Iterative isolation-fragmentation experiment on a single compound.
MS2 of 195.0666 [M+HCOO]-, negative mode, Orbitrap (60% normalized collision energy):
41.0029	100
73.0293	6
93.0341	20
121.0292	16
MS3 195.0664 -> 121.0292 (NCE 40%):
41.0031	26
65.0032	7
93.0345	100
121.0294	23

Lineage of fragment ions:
C10H11O4- -(C3H6O2)-> C7H5O2-
FORMULA: C9H10O2
CLASS: Benzenediols
NP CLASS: Shikimates and Phenylpropanoids > Phenylpropanoids (C6-C3)
SMILES: C(=C)Cc1ccc(O)c(O)c1
NAME: 4-Allylpyrocatechol
REPORTED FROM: Piper betle, Dracaena draco, among others
